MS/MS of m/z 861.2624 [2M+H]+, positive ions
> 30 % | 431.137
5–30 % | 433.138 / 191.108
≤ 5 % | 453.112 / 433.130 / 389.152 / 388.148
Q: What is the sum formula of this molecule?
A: C22H23ClN2O5
Q: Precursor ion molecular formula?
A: C44H47Cl2N4O10+
Q: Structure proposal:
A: CCOc1cc2c(cc1CNC(=O)CCn1c(=O)oc3cc(Cl)ccc31)OC(C)C2
Q: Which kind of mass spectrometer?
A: Bruker timsTOF Pro 2
Q: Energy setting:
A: 20 eV
Q: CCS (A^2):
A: 265.8
